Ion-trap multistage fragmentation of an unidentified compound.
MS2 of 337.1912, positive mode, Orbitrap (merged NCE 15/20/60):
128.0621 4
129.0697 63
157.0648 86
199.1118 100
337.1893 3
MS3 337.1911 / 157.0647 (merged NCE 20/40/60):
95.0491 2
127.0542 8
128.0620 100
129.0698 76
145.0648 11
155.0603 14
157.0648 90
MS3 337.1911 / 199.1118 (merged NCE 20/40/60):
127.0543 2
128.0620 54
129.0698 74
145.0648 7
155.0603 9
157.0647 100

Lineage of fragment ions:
C21H25N2O2+, minus C10H16N2O gives C11H9O+
C21H25N2O2+, minus C7H10N2O gives C14H15O+
What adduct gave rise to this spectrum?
[M+H]+
What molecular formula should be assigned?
C21H24N2O2
Give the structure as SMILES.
CC(C)Oc1ccc2ccccc2c1CNCCOc1ccccn1
